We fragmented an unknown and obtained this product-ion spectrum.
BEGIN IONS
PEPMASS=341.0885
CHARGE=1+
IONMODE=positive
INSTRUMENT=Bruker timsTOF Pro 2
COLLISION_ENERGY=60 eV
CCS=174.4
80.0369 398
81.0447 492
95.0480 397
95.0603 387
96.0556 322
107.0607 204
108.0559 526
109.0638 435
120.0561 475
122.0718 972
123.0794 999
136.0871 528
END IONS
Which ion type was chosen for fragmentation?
[M+H]+
Which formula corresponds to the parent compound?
C14H14F2N4O2S
functional_groups:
aniline nitrogen, sulfonamide, benzene ring, piperazine, aryl fluoride
Inferred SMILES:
O=S(=O)(c1cc(F)cc(F)c1)N1CCN(c2cnccn2)CC1
